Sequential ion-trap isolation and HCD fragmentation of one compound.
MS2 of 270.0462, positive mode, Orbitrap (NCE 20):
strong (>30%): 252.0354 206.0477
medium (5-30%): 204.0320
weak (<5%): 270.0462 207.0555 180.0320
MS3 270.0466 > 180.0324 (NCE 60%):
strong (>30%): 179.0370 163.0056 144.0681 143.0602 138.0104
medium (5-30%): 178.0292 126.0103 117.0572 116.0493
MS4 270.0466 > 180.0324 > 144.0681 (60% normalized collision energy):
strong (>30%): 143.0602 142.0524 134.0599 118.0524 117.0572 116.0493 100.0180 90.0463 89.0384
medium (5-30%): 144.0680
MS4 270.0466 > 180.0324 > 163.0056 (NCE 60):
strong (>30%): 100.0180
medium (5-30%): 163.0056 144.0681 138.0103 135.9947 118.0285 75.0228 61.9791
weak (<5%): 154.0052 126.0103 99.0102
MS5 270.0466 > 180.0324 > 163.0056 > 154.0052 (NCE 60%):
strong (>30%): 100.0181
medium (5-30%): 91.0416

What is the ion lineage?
C11H13ClN3OS+ -(C3H6OS)-> C8H7ClN3+ -(H3N)-> C8H4ClN2+
Question: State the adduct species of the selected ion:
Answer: [M+H]+
Question: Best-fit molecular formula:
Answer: C11H12ClN3OS
Question: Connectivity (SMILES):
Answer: C[S+]([O-])CCNc1ccc2cc(Cl)cnc2n1
